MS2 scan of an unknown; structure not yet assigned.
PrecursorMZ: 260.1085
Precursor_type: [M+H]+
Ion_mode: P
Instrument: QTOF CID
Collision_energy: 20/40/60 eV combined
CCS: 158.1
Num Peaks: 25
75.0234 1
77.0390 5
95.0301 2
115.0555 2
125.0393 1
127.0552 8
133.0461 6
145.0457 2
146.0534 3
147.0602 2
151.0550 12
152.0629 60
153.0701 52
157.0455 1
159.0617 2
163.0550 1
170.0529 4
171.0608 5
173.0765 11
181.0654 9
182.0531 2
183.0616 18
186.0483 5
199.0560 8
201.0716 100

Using [M+H]+, the arithmetic 260.1085 - 1.0073 gives 259.1012 Da for M.
Mass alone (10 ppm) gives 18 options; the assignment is C15H14FNO2, error +1.4 ppm, RDBE 9.
Main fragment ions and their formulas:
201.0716 C13H10FO+, loss of C2H5NO
199.0560 C13H8FO+, loss of C2H7NO
183.0616 C13H8F+, loss of C2H7NO2
173.0765 C12H10F+, loss of C3H5NO2
171.0608 C12H8F+, loss of C3H7NO2
153.0701 C12H9+, loss of C3H6FNO2
77.0390 C6H5+, loss of C9H10FNO2; phenyl
Fragment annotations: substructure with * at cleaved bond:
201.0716 *Cc1ccccc1Oc1ccccc1F
199.0560 *Cc1ccccc1Oc1ccccc1F
What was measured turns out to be CC(=O)NCc1ccccc1Oc1ccccc1F, i.e. C15H14FNO2.
